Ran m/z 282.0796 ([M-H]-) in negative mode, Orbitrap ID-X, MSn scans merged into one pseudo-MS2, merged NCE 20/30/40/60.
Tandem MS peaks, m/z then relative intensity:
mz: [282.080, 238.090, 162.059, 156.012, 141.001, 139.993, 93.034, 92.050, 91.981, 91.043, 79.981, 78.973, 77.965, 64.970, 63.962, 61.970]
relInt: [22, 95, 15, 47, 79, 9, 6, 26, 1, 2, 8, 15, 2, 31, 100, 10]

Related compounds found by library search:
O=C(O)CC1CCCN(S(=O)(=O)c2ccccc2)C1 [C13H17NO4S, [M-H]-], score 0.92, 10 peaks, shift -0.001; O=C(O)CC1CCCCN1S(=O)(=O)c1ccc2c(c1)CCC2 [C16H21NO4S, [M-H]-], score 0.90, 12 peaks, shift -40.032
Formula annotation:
C13H17NO4S
Which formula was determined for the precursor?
C13H16NO4S-
Peak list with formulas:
238.090 C12H16NO2S-, 156.012 C6H6NO2S-, 141.001 C6H5O2S-, 64.970 HO2S-, 63.962 O2S-
Give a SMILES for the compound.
CC1CCN(S(=O)(=O)c2ccc(C(=O)O)cc2)CC1
